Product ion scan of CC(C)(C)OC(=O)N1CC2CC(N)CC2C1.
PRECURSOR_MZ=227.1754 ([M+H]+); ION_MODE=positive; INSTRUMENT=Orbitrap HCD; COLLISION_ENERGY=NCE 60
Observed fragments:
strong (>30%): 57.0696 [C4H9+] 81.0696 [C6H9+] 93.0696 [C7H9+] 110.0962 [C7H12N+]
medium (5-30%): 74.0234 [C2H4NO2+] 79.0540 [C6H7+] 91.0540 [C7H7+] 154.0862 [C8H12NO2+]
